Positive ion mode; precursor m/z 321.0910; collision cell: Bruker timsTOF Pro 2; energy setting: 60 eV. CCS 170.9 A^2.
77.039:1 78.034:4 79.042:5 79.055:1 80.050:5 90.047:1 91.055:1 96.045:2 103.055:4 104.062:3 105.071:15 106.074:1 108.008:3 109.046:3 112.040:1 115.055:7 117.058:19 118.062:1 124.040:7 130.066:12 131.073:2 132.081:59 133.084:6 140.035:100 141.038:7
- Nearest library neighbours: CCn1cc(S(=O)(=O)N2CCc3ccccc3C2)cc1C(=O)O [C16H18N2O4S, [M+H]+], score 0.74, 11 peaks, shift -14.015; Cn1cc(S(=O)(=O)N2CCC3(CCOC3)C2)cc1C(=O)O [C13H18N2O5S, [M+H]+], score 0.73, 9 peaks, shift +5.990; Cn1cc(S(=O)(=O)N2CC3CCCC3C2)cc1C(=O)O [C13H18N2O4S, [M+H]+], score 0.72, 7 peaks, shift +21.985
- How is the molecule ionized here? [M+H]+
- Possible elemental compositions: C15H16N2O4S (+2.0 ppm), C12H20ClF3O2S (+3.9 ppm), C11H16N2O9 (-5.8 ppm), C10H22FO6PS (-6.7 ppm); 78 CHNOPSFCl formulas within 10 ppm
- What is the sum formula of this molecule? C15H16N2O4S
- For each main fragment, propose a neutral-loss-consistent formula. 132.081 C9H10N+; 117.058 C8H7N+; 105.071 C8H9+
- RDBE: 9
- SMILES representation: S(=O)(=O)(c1cc(C(=O)O)n(C)c1)N1CCc2ccccc2C1
